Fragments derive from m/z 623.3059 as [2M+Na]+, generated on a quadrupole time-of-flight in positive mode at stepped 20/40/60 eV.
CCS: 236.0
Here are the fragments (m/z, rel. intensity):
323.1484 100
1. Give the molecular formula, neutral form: C16H20N4O2
2. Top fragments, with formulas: 323.1484 C16H20N4NaO2+
